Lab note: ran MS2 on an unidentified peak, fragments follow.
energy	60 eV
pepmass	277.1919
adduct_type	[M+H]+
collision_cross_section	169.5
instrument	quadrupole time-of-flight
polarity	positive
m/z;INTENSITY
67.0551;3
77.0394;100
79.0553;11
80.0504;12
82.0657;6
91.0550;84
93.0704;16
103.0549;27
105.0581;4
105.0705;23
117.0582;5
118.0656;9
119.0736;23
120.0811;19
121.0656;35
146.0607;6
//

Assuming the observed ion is [M+H]+, M is 277.1919 - 1.0073 = 276.1846 Da.
8 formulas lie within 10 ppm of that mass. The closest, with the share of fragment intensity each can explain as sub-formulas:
C16H24N2O2 +3.1 ppm, 100%
C11H25ClN6 +6.2 ppm, 13%
C9H21FN8O +8.6 ppm, 21%
Assigned: C16H24N2O2; ppm error +3.1; rings + double bonds 6.
Product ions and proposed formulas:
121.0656 C8H9O+, loss of C8H16N2O
120.0811 C8H10N+, loss of C8H15NO2
119.0736 C8H9N+, loss of C8H16NO2
105.0705 C8H9+, loss of C8H16N2O2
103.0549 C8H7+, loss of C8H18N2O2
91.0550 C7H7+, loss of C9H18N2O2; benzyl/tropylium
77.0394 C6H5+, loss of C10H20N2O2; phenyl
Here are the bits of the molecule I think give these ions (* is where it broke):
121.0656 *Cc1cccc(CO)c1
120.0811 *Cc1cccc(CN*)c1
119.0736 *Cc1cccc(CN*)c1
105.0705 *Cc1cccc(C*)c1
Answer: C16H24N2O2, CCC1(CNC(=O)NCc2cccc(CO)c2)CCC1
